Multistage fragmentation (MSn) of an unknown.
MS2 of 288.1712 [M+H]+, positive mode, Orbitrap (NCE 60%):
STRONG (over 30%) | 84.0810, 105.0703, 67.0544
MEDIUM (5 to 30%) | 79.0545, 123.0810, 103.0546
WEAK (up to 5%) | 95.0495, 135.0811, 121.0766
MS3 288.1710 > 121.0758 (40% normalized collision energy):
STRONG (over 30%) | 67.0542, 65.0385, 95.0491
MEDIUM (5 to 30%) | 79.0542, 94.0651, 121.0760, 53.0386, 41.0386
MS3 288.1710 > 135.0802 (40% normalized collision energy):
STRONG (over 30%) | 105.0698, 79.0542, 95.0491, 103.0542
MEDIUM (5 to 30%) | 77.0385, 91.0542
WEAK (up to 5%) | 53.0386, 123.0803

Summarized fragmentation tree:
C16H22N3O2+ -(C9H13NO2)-> C7H9N2+
C16H22N3O2+ -(C7H11N3O)-> C9H11O+
{"formula": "C16H21N3O2", "name": "1-{5-[(2,5-dimethylphenoxy)methyl]-1,2,4-oxadiazol-3-yl}cyclopentan-1-amine", "smiles": "Cc1ccc(C)c(OCc2nc(C3(N)CCCC3)no2)c1"}
